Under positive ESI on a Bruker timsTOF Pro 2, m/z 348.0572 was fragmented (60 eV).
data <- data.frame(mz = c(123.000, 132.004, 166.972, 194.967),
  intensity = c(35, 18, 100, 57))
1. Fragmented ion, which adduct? [M+H]+
2. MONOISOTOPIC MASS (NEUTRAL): 347.0495
3. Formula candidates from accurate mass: C10H13ClF3N3O5 (+1.0 ppm), C16H14ClN3O2S (+1.1 ppm), C11H12ClF2N7S (-9.3 ppm); 107 CHNOPSFCl formulas within 10 ppm
4. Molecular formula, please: C16H14ClN3O2S
5. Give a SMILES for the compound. Cc1noc(C2CCCN2C(=O)c2sc3ccccc3c2Cl)n1
